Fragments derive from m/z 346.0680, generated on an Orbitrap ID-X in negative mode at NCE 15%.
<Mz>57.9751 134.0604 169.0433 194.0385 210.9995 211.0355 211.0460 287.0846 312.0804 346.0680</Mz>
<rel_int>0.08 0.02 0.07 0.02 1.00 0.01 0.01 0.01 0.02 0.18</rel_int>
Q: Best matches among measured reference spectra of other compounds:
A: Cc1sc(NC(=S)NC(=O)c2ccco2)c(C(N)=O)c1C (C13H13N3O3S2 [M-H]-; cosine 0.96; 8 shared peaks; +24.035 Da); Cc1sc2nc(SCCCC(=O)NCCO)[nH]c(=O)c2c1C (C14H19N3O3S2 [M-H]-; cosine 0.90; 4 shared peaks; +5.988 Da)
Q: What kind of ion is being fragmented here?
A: [M-H]-
Q: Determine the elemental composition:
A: C16H17N3O2S2
Q: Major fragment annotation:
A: 210.9995 C8H7N2OS2-, 169.0433 C7H9N2OS-, 57.9751 CNS-
Q: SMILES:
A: Cc1ccccc1C(=O)NC(=S)Nc1sc(C)c(C)c1C(N)=O
